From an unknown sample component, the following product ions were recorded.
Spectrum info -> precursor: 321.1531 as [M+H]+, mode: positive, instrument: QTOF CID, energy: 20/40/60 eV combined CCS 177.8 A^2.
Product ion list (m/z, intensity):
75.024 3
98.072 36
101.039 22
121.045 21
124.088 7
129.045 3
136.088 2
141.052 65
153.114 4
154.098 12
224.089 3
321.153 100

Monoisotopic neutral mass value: 320.1449. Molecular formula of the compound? C16H18F2N4O. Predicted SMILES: Cc1nc(C)n(C2CN(C(=O)C(C)c3c(F)cccc3F)C2)n1.
